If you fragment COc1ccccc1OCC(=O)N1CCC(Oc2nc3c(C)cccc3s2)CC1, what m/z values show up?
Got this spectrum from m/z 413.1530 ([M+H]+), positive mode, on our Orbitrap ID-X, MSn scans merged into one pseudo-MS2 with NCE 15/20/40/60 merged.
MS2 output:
#mz | Relative intensity | annotation
67.0541 | 98 | C5H7+
68.0493 | 357 | C4H6N+
82.0650 | 294 | C5H8N+
83.0728 | 398 | C5H9N+
84.0807 | 128 | C5H10N+
121.0283 | 152 | C7H5O2+
122.0360 | 288 | C7H6O2+
125.0595 | 88 | C7H9O2+
125.0834 | 130 | C7H11NO+
137.0596 | 296 | C8H9O2+
194.0813 | 175 | C10H12NO3+
248.1282 | 999 | C14H18NO3+
